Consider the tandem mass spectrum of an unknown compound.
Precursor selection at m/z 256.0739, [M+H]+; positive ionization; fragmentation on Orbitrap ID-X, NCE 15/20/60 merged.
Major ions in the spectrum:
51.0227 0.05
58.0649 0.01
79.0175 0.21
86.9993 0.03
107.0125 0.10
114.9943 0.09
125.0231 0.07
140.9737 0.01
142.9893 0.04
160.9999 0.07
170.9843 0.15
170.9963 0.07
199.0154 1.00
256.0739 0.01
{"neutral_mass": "255.0662", "precursor_ion": "C12H15ClNO3+", "fragments": "199.0154 C9H8ClO3+, 170.9843 C7H4ClO3+, 107.0125 C6H3O2+", "formula": "C12H14ClNO3", "rdbe": "6", "groups": "amide; phenol; benzene ring; aryl chloride", "smiles": "c1c(C(=O)NC2CC2)cc(OCC)c(O)c1Cl"}
